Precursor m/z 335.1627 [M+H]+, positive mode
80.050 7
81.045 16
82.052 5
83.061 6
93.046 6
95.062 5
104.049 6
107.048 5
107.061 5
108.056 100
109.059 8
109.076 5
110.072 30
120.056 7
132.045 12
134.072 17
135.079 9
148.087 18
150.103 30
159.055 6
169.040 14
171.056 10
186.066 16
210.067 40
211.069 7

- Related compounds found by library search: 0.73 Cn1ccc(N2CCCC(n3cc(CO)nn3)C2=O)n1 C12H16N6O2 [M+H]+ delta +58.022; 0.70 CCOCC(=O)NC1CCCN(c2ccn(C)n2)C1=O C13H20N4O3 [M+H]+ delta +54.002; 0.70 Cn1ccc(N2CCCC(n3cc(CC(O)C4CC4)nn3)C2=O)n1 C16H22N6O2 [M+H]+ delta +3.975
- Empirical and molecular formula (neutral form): C18H18N6O
- Report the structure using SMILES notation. Cn1ccc(N2CCC(Nc3ncnc4c3oc3ccccc34)C2)n1
- Instrument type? Bruker timsTOF Pro 2
- Energy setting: 60 eV
- CCS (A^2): 179.1
